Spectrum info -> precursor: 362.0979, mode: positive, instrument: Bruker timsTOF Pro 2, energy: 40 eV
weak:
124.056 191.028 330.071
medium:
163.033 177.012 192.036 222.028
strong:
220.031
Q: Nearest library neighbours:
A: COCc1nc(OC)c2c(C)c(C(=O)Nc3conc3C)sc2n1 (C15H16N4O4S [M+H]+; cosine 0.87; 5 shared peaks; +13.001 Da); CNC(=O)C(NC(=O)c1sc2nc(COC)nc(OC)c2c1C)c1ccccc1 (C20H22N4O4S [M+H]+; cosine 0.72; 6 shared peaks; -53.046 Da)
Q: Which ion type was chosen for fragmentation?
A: [M+H]+
Q: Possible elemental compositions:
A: C9H18ClF2N7O2S (+1.9 ppm), C17H16FN3O3S (+2.7 ppm), C10H20ClN3O9 (+5.0 ppm); 109 CHNOPSFCl formulas within 10 ppm
Q: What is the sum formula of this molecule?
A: C17H16FN3O3S
Q: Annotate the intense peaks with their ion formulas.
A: 192.036 C9H8N2OS+
Q: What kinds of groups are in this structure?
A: amide; methoxy; benzene ring; thiophene; pyrimidine; aryl fluoride
Q: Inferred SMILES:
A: COc1nc(COC)nc2sc(C(=O)Nc3ccc(F)cc3)c(C)c12
